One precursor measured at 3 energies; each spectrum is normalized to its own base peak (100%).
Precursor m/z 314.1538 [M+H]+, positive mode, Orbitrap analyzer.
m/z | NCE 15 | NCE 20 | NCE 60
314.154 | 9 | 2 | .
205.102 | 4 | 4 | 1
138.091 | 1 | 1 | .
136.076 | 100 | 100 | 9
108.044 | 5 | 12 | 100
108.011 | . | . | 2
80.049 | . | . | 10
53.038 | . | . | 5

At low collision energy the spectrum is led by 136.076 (C8H10NO+); at high energy, 108.044 (C6H6NO+) takes over.
{"fragments": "136.076 C8H10NO+, 108.044 C6H6NO+, 80.049 C5H6N+", "formula": "C14H23N3O3S", "name": "1-(ETHANESULFONYL)-4-[(6-ETHOXYPYRIDIN-3-YL)METHYL]PIPERAZINE", "smiles": "CCOc1ccc(CN2CCN(S(=O)(=O)CC)CC2)cn1"}
